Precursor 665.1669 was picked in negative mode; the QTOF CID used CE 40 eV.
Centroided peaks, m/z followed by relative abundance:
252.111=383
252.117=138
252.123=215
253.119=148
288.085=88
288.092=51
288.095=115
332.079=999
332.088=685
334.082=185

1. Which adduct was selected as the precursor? [2M-H]-
2. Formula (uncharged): C16H16ClN3O3
3. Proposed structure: Cc1ncc(C(=O)Nc2ccc(Cl)c(C(=O)O)c2)c(C(C)C)n1
